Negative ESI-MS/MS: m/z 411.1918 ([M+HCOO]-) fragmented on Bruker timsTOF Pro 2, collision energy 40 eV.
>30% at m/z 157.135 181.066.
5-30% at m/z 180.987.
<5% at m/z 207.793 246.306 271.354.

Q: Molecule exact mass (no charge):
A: 366.1943
Q: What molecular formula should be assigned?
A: C22H26N2O3
Q: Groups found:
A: amide; benzene ring
Q: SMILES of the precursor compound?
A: CCN(CC(=O)NC(C)(C)C)C(=O)C1c2ccccc2Oc2ccccc21
